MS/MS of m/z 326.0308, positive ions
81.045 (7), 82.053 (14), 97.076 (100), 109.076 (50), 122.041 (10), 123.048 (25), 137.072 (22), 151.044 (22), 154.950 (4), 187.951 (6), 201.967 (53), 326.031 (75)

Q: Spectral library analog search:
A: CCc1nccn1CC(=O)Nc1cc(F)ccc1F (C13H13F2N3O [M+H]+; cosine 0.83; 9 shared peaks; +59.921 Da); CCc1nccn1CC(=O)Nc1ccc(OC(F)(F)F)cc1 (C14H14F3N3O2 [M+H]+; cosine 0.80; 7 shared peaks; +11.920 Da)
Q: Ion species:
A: [M+H]+
Q: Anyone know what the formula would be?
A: C13H13BrFN3O
Q: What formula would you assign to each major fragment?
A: 201.967 C7H6BrFN+; 151.044 C8H6FNO+; 137.072 C7H9N2O+; 123.048 C7H6FN+; 122.041 C7H5FN+; 109.076 C6H9N2+; 97.076 C5H9N2+; 82.053 C4H6N2+
Q: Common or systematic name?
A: N-(4-bromo-2-fluorophenyl)-2-(2-ethyl-1H-imidazol-1-yl)acetamide
Q: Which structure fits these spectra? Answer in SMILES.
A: CCc1nccn1CC(=O)Nc1ccc(Br)cc1F
Q: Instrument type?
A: Bruker timsTOF Pro 2
Q: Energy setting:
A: 40 eV
Q: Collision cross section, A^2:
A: 168.8
